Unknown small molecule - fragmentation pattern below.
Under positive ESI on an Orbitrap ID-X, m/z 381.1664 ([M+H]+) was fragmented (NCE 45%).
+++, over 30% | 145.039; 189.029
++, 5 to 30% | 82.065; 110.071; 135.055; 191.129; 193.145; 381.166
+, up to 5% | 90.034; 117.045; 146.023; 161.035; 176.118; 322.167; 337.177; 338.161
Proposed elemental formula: C19H20N6O3. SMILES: O=C(c1cccc(-c2noc(=O)[nH]2)c1)N1CCC(c2nnc3n2CCC3)CC1.
